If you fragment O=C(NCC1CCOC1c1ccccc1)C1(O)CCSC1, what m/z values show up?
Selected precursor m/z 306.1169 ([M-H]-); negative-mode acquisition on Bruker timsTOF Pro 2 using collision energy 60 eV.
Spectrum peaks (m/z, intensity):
73.0119 = 0.33, 74.9903 = 0.30, 77.0406 = 0.55, 101.0070 = 0.27, 103.0553 = 0.63, 103.0587 = 0.68, 119.0510 = 0.16, 131.0494 = 1.00, 148.0757 = 0.32
Collision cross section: 174.3
